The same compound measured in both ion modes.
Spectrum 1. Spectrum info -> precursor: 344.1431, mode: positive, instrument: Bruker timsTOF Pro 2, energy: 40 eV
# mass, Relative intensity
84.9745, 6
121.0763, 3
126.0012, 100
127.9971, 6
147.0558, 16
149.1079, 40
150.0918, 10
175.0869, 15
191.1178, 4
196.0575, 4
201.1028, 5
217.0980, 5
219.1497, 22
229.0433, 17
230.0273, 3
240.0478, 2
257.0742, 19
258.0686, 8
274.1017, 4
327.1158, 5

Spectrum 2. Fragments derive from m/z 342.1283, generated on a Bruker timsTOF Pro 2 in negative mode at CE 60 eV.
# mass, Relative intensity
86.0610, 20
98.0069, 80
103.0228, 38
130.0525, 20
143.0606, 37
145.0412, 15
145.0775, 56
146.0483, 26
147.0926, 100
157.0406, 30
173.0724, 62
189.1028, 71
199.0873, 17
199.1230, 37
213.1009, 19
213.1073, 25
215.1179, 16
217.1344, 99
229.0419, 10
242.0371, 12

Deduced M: 343.1358 from 344.1431 as [M+H]+, 343.1356 from 342.1283 as [M-H]-.
State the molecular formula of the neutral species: C18H21N3O2S
What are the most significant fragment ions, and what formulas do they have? from the [M-H]- precursor, 217.1344 C13H17N2O-; 189.1028 C11H13N2O-; 173.0724 C10H9N2O-; 147.0926 C9H11N2-; 98.0069 C4H4NS-
Which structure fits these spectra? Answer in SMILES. C1CCc2c(NC(=O)C(C)C)cccc2N1C(=O)c1csnc1C
